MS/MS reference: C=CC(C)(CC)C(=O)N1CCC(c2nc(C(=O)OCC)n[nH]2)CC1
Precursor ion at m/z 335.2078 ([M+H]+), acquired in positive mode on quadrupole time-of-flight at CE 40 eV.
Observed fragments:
82.0657 / 4% "C5H8N+"; 83.0863 / 69% "C6H11+"; 94.0653 / 7% "C6H8N+"; 95.0729 / 3% "C6H9N+"; 96.0814 / 4% "C6H10N+"; 111.0923 / 13%; 123.0922 / 27%; 136.0871 / 3% "C7H10N3+"; 153.1141 / 7% "C7H13N4+"; 162.0664 / 23% "C8H8N3O+"
179.0933 / 100% "C8H11N4O+"; 180.0775 / 4% "C8H10N3O2+"; 197.1040 / 6% "C8H13N4O2+"; 205.0727 / 11% "C9H9N4O2+"; 223.1204 / 4% "C10H15N4O2+"; 225.1348 / 34% "C10H17N4O2+"
CCS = 180.7
